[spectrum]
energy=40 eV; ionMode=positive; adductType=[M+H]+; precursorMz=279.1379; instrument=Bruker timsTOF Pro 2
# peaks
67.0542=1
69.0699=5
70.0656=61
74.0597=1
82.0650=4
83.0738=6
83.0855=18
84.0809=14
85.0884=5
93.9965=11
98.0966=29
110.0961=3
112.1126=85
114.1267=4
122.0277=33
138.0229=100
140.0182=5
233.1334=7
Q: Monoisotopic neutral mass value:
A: 278.1300
Q: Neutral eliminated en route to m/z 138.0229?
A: C8H15NO
Q: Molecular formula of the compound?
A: C11H22N2O4S
Q: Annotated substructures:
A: carboxylic acid; sulfonamide; piperidine
Q: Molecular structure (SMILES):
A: CCC1CCN(S(=O)(=O)N(C)C(C)C(=O)O)CC1
